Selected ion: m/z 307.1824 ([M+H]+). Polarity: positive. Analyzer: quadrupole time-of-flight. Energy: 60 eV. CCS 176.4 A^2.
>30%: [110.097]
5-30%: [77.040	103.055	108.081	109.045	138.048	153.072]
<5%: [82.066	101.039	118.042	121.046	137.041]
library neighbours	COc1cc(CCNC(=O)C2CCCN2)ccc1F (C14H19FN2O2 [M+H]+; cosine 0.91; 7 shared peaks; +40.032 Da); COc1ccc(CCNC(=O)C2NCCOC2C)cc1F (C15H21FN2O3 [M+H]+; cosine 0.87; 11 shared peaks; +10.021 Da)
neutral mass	306.1744
formula	C17H23FN2O2
fragments	153.072 C9H10FO+; 138.048 C8H7FO+; 110.097 C7H12N+; 109.045 C7H6F+; 82.066 C5H8N+
smiles	COc1cc(C(C)NC(=O)C23CCCN2CCC3)ccc1F
